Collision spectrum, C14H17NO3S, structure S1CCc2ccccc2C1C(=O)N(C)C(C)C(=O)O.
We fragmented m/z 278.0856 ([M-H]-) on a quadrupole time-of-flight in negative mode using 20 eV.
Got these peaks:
strong (>30%): 102.056
medium (5-30%): 200.108 234.096 278.086
